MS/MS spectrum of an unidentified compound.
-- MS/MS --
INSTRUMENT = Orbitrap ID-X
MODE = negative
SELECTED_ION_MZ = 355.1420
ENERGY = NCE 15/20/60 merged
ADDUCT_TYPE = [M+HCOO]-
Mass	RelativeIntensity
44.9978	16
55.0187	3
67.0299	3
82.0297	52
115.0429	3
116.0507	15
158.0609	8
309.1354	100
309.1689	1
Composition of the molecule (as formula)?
C17H18N4O2
Elucidated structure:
Cc1onc(-c2ccccc2)c1C(=O)NCCCn1ccnc1
